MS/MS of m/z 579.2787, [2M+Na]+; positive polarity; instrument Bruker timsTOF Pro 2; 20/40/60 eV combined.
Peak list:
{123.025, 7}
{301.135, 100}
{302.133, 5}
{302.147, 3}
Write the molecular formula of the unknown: C15H22N2OS
Molecular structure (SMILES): Cc1ccc(SCCNC(=O)NC(C)C2CC2)cc1
